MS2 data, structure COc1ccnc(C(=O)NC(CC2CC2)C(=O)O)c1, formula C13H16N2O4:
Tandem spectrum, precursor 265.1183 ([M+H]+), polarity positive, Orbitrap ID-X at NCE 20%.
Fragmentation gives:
126.0549 6 <C6H8NO2+>,
153.0658 11 <C7H9N2O2+>,
154.0498 16 <C7H8NO3+>,
165.0659 2 <C8H9N2O2+>,
179.0817 10 <C9H11N2O2+>,
201.1023 8 <C12H13N2O+>,
203.1180 2 <C12H15N2O+>,
209.0558 9 <C9H9N2O4+>,
219.1129 100 <C12H15N2O2+>,
237.1236 2 <C12H17N2O3+>,
265.1184 20 <C13H17N2O4+>
